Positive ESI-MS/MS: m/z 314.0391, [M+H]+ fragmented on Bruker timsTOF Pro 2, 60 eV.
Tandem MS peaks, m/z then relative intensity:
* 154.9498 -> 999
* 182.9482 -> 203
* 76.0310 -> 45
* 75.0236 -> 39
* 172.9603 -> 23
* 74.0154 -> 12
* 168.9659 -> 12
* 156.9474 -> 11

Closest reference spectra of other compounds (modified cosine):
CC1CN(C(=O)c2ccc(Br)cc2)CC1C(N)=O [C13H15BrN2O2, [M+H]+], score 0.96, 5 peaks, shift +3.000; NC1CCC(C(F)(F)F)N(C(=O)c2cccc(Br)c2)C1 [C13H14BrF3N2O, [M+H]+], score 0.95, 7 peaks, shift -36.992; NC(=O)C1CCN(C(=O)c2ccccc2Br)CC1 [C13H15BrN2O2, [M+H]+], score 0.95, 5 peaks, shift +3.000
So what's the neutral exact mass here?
313.0314
Write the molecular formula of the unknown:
C13H16BrNO3
Functional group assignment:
amide; alcohol; methoxy; benzene ring; pyrrolidine; aryl bromide
Structural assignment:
COC1CC(CO)N(C(=O)c2cccc(Br)c2)C1
